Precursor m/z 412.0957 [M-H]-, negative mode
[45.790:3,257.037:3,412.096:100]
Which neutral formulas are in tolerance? C22H20ClNO5 (-0.1 ppm), C11H18F3N9OS2 (+0.5 ppm), C16H29ClNO3PS2 (+3.6 ppm); 104 CHNOPSFCl formulas within 5 ppm
Proposed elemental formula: C22H20ClNO5
What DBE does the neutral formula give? 13
Which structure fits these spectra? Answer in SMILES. O=C1C(=O)N(CC2CCCO2)C(c2ccc(O)cc2)C1=C(O)c1ccc(Cl)cc1
Which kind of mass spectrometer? Orbitrap ID-X
CE: NCE 20
